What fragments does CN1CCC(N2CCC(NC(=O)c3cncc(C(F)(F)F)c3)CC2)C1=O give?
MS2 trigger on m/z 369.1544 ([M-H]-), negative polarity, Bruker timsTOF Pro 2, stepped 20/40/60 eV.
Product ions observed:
• 146.023 100
• 188.072 20
• 369.151 43
Ion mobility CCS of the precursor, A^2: 208.2
